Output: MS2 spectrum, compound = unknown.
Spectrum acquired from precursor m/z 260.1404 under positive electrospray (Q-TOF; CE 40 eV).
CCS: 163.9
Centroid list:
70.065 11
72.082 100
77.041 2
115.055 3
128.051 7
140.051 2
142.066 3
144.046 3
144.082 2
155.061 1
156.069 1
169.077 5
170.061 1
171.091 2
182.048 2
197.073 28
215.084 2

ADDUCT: [M+H]+
NEUTRAL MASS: 259.1321
PRECURSOR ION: C14H18N3O2+
FRAGMENTS: 197.073 C12H9N2O+, 169.077 C11H9N2+, 128.051 C9H6N+, 72.082 C4H10N+, 70.065 C4H8N+
FORMULA: C14H17N3O2
RDBE: 8
GROUPS: carboxylic acid; tertiary amine; benzene ring; pyrazole
SMILES: CN(C)CCn1ncc(C(=O)O)c1-c1ccccc1
NAME: 1-[2-(dimethylamino)ethyl]-5-phenyl-1H-pyrazole-4-carboxylic acid
